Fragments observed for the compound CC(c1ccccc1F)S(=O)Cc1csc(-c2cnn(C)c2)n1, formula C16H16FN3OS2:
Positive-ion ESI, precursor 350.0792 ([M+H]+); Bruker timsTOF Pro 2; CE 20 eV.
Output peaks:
103.055(2%); 123.061(45%) = C8H8F+; 178.044(24%); 179.052(32%); 227.019(10%) = C8H9N3OS2+; 228.027(100%) = C8H10N3OS2+; 350.079(4%) = C16H17FN3OS2+
CCS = 170.5
